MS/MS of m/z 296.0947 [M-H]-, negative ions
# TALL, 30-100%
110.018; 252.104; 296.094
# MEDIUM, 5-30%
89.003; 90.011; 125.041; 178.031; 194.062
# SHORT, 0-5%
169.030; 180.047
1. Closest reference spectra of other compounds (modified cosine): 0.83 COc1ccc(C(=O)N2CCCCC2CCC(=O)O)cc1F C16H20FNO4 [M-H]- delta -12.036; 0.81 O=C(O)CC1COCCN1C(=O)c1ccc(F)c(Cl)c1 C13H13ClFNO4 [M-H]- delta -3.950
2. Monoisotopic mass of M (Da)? 297.1013
3. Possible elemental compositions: C14H16FNO5 (+2.4 ppm), C12H18F3NO2S (+3.2 ppm), C9H17ClFN5O3 (+5.3 ppm); 32 CHNOPSFCl formulas within 10 ppm
4. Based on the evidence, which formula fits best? C14H16FNO5
5. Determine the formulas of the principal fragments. 252.104 C13H15FNO3-; 194.062 C10H9FNO2-; 178.031 C9H5FNO2-; 125.041 C7H6FO-; 110.018 C6H3FO-; 90.011 C6H2O-; 89.003 C6HO-
6. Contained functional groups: carboxylic acid; amide; methoxy; benzene ring; morpholine; aryl fluoride
7. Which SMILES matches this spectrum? COc1cc(C(=O)N2CCOCC2CC(=O)O)ccc1F
8. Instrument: Bruker timsTOF Pro 2
9. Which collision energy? 20/40/60 eV combined
10. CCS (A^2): 165.0
